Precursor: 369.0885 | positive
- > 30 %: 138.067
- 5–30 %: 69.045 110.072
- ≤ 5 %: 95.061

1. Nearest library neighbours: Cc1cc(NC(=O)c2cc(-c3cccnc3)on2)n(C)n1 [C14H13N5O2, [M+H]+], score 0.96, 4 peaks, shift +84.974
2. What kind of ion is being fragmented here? [M+H]+
3. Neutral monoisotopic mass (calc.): 368.0807
4. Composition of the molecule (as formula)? C16H18Cl2N4O2
5. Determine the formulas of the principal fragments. 138.067 C6H8N3O+; 110.072 C5H8N3+; 69.045 C3H5N2+
6. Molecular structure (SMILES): Cc1cc(NC(=O)N2CCOC(c3ccc(Cl)c(Cl)c3)C2)n(C)n1
7. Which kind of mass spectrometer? Orbitrap ID-X
8. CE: NCE 60
